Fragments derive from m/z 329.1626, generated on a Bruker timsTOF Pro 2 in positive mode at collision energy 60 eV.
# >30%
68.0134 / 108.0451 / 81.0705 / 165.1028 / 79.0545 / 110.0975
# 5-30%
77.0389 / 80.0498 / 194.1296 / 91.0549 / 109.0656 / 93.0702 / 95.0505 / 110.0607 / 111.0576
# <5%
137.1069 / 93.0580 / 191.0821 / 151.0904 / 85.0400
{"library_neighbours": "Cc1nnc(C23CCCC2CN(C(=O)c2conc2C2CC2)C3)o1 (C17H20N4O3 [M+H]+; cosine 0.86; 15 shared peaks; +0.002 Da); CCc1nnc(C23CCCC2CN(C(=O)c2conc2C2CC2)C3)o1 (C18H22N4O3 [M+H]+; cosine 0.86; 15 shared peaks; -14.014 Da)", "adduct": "[M+H]+", "neutral_mass": "328.1535", "candidate_formulas": "C10H20N10OS (+3.3 ppm), C17H20N4O3 (+5.4 ppm), C16H25ClF4 (-8.4 ppm); 42 CHNOPSFCl formulas within 10 ppm", "formula": "C17H20N4O3", "fragments": "165.1028 C9H13N2O+, 108.0451 C6H6NO+, 81.0705 C6H9+, 79.0545 C6H7+, 68.0134 C3H2NO+", "smiles": "C12(c3nc(C)no3)CCCC1CN(C(=O)c1conc1C1CC1)C2"}
